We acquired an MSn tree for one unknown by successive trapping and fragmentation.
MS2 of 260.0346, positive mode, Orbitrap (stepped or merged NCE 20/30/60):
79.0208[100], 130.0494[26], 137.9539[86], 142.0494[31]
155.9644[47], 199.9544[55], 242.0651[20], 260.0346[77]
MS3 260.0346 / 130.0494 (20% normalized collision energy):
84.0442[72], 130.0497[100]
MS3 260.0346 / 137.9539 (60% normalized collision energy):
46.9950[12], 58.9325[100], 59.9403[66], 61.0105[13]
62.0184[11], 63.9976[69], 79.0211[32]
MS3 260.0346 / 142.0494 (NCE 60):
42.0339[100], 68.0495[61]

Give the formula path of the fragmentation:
C11H11NNaO3S+, minus C6H3NaS gives C5H8NO3+
{"adduct": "[M+Na]+", "formula": "C11H11NO3S", "smiles": "c1ccc2c(c1)N(CCC(=O)O)C(=O)CS2"}
